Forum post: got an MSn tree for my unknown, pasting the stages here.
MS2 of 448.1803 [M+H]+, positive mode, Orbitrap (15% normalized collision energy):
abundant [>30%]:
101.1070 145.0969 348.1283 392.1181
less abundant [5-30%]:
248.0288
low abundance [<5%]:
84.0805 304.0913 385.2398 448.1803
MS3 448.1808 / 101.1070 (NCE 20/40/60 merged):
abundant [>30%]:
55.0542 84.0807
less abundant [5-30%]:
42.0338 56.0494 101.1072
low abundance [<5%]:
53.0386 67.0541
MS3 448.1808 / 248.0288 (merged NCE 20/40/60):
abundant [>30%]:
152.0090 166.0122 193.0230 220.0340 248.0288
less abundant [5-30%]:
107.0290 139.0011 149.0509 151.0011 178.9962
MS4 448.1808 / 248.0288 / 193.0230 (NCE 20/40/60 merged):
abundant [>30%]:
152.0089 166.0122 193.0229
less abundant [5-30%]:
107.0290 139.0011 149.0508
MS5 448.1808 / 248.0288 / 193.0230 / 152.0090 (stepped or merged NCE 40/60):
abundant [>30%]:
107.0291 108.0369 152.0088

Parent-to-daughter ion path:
C21H27FN5O3S+, minus C16H14FN3O3S gives C5H13N2+
C21H27FN5O3S+, minus C10H20N2O2 gives C11H7FN3OS+, minus C2HNO gives C9H6FN2S+, minus CHN2 gives C8H5FS+
1. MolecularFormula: C21H26FN5O3S
2. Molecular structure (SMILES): CC(C)(C)OC(=O)NC1CCN(C(c2cccc(F)c2)c2sc3ncnn3c2O)CC1
